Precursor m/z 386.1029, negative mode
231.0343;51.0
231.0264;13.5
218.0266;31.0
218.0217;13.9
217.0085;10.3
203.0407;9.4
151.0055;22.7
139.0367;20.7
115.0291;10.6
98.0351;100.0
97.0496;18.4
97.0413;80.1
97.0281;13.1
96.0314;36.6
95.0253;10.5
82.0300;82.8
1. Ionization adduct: [M-H]-
2. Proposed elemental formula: C18H18ClN5O3
3. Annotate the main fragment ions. 231.0343 C12H8ClN2O-; 151.0055 C7H4ClN2-; 98.0351 C3H4N3O-; 97.0413 C4H5N2O-; 82.0300 C4H4NO-
4. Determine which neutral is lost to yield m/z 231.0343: C6H9N3O2
5. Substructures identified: urea, benzene ring, piperidine, aryl chloride
6. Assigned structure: Cc1cc(NC(=O)N2CCCC(c3nc(-c4ccc(Cl)cc4)no3)C2)no1
7. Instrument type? Bruker timsTOF Pro 2
8. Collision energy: 60 eV
9. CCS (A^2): 202.5
